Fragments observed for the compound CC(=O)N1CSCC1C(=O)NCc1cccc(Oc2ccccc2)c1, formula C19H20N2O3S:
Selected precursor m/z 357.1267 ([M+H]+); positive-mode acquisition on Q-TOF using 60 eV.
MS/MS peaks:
Peak m/z,Relative intensity
183.0807,25
182.0730,7
181.0653,5
168.0574,13
165.0698,10
155.0857,11
154.0774,8
153.0703,14
129.0702,6
128.0619,4
127.0547,4
115.0547,6
88.0220,100
Collision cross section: 182.7
